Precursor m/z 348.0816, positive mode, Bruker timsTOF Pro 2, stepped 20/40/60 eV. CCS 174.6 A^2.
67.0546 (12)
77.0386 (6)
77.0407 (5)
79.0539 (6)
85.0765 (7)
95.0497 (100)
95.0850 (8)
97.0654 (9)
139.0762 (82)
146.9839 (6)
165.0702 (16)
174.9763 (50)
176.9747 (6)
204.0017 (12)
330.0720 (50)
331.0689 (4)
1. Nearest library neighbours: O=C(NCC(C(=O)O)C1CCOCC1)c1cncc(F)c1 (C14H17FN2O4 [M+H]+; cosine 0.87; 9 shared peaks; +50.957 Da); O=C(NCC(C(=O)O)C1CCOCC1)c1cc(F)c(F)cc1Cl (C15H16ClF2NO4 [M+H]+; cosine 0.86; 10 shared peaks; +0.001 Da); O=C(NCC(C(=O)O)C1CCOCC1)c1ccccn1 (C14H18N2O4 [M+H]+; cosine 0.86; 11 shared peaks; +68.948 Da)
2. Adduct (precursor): [M+H]+
3. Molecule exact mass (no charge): 347.0736
4. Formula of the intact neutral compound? C15H16ClF2NO4
5. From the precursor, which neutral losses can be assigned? H2O (water) to 330.0720
6. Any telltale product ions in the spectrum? 77.0386 = phenyl
7. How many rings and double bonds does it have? 7
8. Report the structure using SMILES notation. O=C(NCC(C(=O)O)C1CCOCC1)c1ccc(F)c(Cl)c1F
